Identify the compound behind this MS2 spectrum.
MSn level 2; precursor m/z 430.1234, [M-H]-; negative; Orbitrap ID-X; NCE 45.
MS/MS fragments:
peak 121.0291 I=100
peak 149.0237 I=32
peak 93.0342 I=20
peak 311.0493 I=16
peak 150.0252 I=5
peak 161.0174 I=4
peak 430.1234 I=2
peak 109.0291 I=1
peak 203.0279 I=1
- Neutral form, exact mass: 431.1304
- Composition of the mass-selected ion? C24H20N3O3S-
- Give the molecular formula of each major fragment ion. 311.0493 C16H11N2O3S-, 150.0252 C7H6N2S-, 149.0237 C8H5O3-, 121.0291 C7H5O2-, 93.0342 C6H5O-
- Which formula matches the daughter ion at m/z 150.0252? C7H6N2S-
- What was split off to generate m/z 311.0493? C8H9N
- Formula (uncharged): C24H21N3O3S
- Number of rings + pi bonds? 16
- What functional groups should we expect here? amide, tertiary amine, nitrile, benzene ring, thiophene
- Best-matching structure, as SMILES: N#Cc1c(NC(=O)C2COc3ccccc3O2)sc2c1CCN(Cc1ccccc1)C2
